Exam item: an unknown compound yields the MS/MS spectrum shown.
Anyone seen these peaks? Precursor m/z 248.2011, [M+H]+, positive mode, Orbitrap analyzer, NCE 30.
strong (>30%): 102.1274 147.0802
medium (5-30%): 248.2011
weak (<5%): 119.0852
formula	C16H25NO
groups	phenol; tertiary amine; benzene ring
name	8-OH-Dpat
smiles	CCCN(CCC)C1CCc2cccc(O)c2C1
